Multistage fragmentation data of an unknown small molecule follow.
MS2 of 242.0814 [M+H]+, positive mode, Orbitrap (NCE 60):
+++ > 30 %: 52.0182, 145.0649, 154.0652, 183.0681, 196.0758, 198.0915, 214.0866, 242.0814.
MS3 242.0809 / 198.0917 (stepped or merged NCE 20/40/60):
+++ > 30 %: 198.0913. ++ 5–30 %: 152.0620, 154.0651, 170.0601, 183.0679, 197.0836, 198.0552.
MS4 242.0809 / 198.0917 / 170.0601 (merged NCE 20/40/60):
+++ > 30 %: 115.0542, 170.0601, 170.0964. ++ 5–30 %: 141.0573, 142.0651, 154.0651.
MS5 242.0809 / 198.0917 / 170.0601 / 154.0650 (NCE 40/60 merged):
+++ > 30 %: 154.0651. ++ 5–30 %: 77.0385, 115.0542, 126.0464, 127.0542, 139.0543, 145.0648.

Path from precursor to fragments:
C14H12NO3+, minus CO2 gives C13H12NO+, minus C2H4 gives C11H8NO+, minus O gives C11H8N+
So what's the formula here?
C14H11NO3
Annotation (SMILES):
O=C(O)c1cncc(-c2ccc3c(c2)CCO3)c1
